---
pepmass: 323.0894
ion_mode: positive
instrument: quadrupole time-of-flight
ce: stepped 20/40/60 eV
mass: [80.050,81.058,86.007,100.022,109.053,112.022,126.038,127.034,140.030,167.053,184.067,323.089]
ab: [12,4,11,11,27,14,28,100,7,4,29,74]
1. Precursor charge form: [M+H]+
2. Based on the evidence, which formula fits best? C15H18N2O2S2
3. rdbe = 8
4. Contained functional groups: amide; thioether; benzene ring; thiazole
5. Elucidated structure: CSc1ccc(OC(C)C(=O)NCc2cnc(C)s2)cc1
6. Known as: N-[(2-methyl-1,3-thiazol-5-yl)methyl]-2-[4-(methylsulfanyl)phenoxy]propanamide
